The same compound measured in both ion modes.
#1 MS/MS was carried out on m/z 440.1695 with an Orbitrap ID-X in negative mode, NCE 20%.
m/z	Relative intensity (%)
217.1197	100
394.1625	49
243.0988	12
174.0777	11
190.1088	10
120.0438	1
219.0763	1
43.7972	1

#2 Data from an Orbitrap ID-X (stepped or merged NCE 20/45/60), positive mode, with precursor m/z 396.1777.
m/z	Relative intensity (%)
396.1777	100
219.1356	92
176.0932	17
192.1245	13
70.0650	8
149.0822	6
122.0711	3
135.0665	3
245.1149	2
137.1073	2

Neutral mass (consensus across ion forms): 395.1713 from 440.1695 as [M+HCOO]-; 395.1704 from 396.1777 as [M+H]+
- Assigned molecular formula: C19H21N7O3
- Assigned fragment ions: from the [M+H]+ precursor, 219.1356 C10H15N6+; 192.1245 C9H14N5+; 176.0932 C8H10N5+; 70.0650 C4H8N+
- Candidate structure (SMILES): Cc1nnc2cc(N3CCN(C(=O)Nc4ccc5c(c4)OCCO5)CC3)cnn12
- Compound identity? N-(2,3-DIHYDRO-1,4-BENZODIOXIN-6-YL)-4-{3-METHYL-[1,2,4]TRIAZOLO[4,3-B]PYRIDAZIN-7-YL}PIPERAZINE-1-CARBOXAMIDE
